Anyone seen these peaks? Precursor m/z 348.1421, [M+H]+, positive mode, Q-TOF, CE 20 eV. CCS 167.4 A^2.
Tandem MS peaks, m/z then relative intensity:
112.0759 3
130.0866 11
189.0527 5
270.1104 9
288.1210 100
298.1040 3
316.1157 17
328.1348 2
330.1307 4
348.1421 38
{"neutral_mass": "347.1344", "fragments": "316.1157 C15H17F3NO3+, 288.1210 C14H17F3NO2+, 130.0866 C6H12NO2+", "formula": "C16H20F3NO4", "groups": "amide; alcohol; methoxy; benzene ring; piperidine; trifluoromethyl", "smiles": "COC(C(=O)N1CCC(O)(CO)CC1)c1ccccc1C(F)(F)F"}
